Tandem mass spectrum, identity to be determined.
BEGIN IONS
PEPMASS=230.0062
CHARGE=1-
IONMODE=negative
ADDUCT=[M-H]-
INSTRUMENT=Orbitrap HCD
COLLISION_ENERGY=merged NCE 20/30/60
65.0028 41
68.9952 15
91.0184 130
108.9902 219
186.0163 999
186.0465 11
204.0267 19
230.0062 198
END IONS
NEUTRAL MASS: 231.0143
PRECURSOR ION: C9H3F3NO3-
FRAGMENTS: 186.0163 C8H3F3NO-
NEUTRAL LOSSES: CO2 (carbon dioxide) to 186.0163
FORMULA: C9H4F3NO3
RDBE: 7
GROUPS: carboxylic acid, benzene ring, trifluoromethyl
SMILES: O=C(O)c1ccc2nc(C(F)(F)F)oc2c1
